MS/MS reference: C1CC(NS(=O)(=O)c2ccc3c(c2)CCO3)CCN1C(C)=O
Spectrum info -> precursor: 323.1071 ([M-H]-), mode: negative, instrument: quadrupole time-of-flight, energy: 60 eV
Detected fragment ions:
198.023=1.00 "C8H8NO3S-"
183.012=0.59 "C8H7O3S-"
119.050=0.53 "C8H7O-"
63.962=0.27 "O2S-"
224.039=0.27 "C10H10NO3S-"
118.041=0.14 "C8H6O-"
77.965=0.09 "NO2S-"
79.980=0.08 "H2NO2S-"
CCS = 180.0
